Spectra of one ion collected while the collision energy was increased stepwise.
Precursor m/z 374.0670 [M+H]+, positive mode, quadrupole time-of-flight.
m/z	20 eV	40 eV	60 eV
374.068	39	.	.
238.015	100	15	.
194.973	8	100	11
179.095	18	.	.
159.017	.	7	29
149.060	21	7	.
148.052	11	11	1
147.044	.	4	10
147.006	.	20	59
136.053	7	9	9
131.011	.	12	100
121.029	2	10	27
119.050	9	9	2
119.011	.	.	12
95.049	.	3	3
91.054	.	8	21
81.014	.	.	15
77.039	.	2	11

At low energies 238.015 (C8H7F3NO2S+) dominates the spectrum; 131.011 (C6H2F3+) does so at high energies.
{"fragments": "238.015 C8H7F3NO2S+; 194.973 C6H2F3O2S+; 148.052 C9H8O2+; 131.011 C6H2F3+; 121.029 C7H5O2+; 91.054 C7H7+; 77.039 C6H5+", "formula": "C16H14F3NO4S", "smiles": "CN(CC1COc2ccccc2O1)S(=O)(=O)c1ccc(F)c(F)c1F"}
